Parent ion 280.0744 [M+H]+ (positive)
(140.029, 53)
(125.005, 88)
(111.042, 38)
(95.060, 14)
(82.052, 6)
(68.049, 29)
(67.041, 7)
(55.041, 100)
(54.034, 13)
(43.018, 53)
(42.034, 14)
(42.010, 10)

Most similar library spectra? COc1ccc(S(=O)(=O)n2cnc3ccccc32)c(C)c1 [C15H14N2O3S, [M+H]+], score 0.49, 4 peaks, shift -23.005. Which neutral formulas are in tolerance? C8H17F3NO2PS (+0.5 ppm), C7H14ClN7OS (+0.8 ppm), C12H13N3O3S (-2.3 ppm), C13H14NO4P (+3.9 ppm), C7H16F2NO6P (-4.3 ppm); 21 CHNOPSFCl formulas within 5 ppm. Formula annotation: C12H13N3O3S. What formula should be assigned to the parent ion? C12H14N3O3S+. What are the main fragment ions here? 125.005 C6H5OS+; 111.042 C4H5N3O+; 95.060 C5H7N2+. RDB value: 8. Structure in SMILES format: CSc1ccc(OCc2ncc([N+](=O)[O-])n2C)cc1. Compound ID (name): Fexinidazole. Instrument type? Orbitrap ID-X. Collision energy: NCE 60.
